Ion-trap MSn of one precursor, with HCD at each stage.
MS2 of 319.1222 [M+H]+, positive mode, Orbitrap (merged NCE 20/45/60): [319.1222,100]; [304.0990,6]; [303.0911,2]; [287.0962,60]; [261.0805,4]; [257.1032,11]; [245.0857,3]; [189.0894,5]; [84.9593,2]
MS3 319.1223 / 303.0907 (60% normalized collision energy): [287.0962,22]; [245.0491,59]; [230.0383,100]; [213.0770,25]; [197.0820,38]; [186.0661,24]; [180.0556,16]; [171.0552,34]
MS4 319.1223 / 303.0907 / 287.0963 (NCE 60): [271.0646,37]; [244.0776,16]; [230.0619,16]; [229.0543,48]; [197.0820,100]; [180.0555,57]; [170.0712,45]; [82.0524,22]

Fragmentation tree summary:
C15H19N4O2S+, minus CH4 gives C14H15N4O2S+, minus O gives C14H15N4OS+
FORMULA	C15H18N4O2S
SMILES	COc1ccc(NC(C)=O)cc1Nc1nc(SC)ncc1C
